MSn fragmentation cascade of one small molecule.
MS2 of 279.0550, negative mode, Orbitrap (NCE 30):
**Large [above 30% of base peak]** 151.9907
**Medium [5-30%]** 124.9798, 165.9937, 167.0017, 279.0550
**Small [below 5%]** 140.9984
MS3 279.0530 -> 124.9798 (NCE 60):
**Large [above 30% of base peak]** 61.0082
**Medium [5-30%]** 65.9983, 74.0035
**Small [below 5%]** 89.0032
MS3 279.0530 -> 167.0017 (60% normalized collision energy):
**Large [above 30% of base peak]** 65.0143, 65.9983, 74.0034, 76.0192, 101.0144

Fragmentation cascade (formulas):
C13H12ClN2O3- -(C6H8O2)-> C7H4ClN2O-
{"adduct": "[M-H]-", "formula": "C13H13ClN2O3", "smiles": "C(=O)(O)C1CCN(c2noc3ccc(Cl)cc23)CC1"}
